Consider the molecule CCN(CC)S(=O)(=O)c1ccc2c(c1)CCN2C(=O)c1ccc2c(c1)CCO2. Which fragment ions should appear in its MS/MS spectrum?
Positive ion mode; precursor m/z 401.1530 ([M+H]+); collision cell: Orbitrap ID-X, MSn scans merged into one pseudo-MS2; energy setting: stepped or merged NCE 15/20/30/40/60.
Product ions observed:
30-100%: m/z 147.044 [C9H7O2+]
5-30%: m/z 65.038 [C5H5+]	91.054 [C7H7+]	401.153 [C21H25N2O4S+]
0-5%: m/z 121.065 [C8H9O+]	137.059	323.147	328.064 [C17H14NO4S+]
